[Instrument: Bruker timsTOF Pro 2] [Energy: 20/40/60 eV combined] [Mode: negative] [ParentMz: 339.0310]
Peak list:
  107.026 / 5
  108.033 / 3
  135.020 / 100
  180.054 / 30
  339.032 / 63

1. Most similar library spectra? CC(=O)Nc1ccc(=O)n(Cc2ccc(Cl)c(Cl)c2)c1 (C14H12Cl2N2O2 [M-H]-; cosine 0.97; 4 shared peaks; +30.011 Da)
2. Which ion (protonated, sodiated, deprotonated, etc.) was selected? [M-H]-
3. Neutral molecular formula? C15H14Cl2N2O3
4. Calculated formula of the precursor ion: C15H13Cl2N2O3-
5. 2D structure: O=c1ccc(NC(=O)COC)cn1Cc1ccc(Cl)c(Cl)c1
